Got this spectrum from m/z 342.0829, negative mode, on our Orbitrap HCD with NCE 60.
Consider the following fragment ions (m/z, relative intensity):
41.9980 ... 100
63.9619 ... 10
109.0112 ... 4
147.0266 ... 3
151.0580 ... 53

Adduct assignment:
[M-H]-
Deduce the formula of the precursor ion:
C15H20NO4S2-
What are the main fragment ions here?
151.0580 C9H11S-, 109.0112 C6H5S-, 63.9619 O2S-, 41.9980 CNO-
Give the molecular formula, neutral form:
C15H21NO4S2
Unsaturation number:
6
Which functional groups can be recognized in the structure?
amide, sulfonamide, thiophene
SMILES:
c12sc(C(=O)NS(=O)(=O)CC3CCCO3)cc1CC(C)CC2
